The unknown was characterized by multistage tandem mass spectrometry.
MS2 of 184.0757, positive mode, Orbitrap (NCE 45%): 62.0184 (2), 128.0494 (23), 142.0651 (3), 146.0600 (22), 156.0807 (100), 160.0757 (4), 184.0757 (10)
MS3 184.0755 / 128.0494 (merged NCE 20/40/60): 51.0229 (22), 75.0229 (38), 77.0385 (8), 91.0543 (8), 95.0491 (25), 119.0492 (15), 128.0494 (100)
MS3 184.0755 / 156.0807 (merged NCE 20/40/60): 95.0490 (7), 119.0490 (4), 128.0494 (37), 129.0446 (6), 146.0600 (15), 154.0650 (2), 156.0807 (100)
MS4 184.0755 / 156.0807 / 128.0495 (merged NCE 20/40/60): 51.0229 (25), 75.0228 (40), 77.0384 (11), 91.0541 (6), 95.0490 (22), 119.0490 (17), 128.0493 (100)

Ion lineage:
C12H10NO+, minus C3H4O gives C9H6N+
C12H10NO+, minus CO gives C11H10N+, minus C2H4 gives C9H6N+
PRECURSOR_TYPE:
[M+H-H2O]+
Deduce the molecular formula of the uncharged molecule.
C12H11NO2
Can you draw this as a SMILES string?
c1ccc2nc(CCC(=O)O)ccc2c1
Structure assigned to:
2-quinolinepropanoic acid
